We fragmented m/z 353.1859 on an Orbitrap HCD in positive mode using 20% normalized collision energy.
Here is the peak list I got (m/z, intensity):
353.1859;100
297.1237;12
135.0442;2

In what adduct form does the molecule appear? [M+H]+. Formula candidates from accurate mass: C21H24N2O3 (-0.2 ppm), C19H26F2N2S (+0.4 ppm), C15H30Cl2N4O (-3.0 ppm), C14H21FN8O2 (+4.2 ppm), C18H31ClF2S (-4.8 ppm); 23 CHNOPSFCl formulas within 5 ppm. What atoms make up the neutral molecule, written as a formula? C21H24N2O3. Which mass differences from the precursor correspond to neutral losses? C4H8 (butene) to 297.1237. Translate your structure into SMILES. c1(C(=O)Nc2ccc3c(c2)CCC(=O)N3CC(C)C)cccc(OC)c1.
